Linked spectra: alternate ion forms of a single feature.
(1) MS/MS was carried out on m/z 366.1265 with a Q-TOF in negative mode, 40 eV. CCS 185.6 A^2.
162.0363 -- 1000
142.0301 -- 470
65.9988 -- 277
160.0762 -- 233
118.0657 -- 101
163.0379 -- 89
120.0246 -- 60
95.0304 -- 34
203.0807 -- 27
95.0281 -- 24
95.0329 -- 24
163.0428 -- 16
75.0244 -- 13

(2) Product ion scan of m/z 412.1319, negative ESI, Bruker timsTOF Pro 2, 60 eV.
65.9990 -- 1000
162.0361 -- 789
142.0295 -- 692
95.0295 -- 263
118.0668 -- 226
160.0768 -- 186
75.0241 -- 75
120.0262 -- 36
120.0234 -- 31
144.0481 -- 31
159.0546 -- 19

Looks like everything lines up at 367.1338 from 366.1265 as [M-H]-; 367.1337 from 412.1319 as [M+HCOO]- neutral.
1. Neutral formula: C20H18FN3O3
2. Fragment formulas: from the [M+HCOO]- precursor, 162.0361 C9H5FNO-; 160.0768 C10H10NO-; 142.0295 C9H4NO-; 95.0295 C6H4F-; 65.9990 C3NO-
3. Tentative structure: CC(=O)Nc1cccc(C(C)NC(=O)c2cc(-c3ccccc3F)on2)c1
4. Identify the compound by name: N-[1-(3-acetamidophenyl)ethyl]-5-(2-fluorophenyl)-1,2-oxazole-3-carboxamide
